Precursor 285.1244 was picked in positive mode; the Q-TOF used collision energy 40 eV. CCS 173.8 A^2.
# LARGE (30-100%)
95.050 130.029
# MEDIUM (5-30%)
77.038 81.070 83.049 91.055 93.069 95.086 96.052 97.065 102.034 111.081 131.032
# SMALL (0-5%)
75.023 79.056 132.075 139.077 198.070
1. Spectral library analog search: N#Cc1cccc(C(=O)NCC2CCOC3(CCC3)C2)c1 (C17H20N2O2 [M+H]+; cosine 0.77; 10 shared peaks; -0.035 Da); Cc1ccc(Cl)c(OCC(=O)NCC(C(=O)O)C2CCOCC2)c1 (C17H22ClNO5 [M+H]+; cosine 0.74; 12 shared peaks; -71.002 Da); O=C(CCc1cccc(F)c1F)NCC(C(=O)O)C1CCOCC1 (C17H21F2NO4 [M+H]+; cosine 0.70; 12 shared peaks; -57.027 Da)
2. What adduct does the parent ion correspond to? [M+H-H2O]+
3. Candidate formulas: C16H18N2O4 (+3.4 ppm), C11H19ClN6O2 (+6.2 ppm), C16H21ClF2O (+9.2 ppm); 40 CHNOPSFCl formulas within 10 ppm
4. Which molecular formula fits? C16H18N2O4
5. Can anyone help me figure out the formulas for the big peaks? 130.029 C8H4NO+; 102.034 C7H4N+; 95.050 C6H7O+
6. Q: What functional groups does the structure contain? carboxylic acid; amide; nitrile; benzene ring
7. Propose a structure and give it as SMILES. N#Cc1ccc(C(=O)NCC(C(=O)O)C2CCOCC2)cc1
